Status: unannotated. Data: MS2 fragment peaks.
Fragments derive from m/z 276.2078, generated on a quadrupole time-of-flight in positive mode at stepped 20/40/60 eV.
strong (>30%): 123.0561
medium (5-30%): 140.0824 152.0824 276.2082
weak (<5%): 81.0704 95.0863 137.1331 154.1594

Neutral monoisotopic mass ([M+H]+): 276.2078 - 1.0073 = 275.2005 Da
Only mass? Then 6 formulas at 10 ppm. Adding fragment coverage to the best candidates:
C13H26FN3O2 -1.4 ppm, 7%
C16H25N3O +2.8 ppm, 100%
C14H30NO2P -3.2 ppm, 7%
C13H29N3OS -9.5 ppm, 7%
We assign C16H25N3O, which fits the MS/MS peaks best (+2.8 ppm; RDBE = 6).
Main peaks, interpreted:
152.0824 C7H10N3O+, loss of C9H16
140.0824 C6H10N3O+, loss of C10H16
123.0561 C6H7N2O+, loss of C10H19N
95.0863 C7H11+, loss of C9H15N3O
81.0704 C6H9+, loss of C10H17N3O
Final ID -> Cc1[nH]nc(C(=O)N2CC3(CCCC3)C2C(C)C)c1C | C16H25N3O
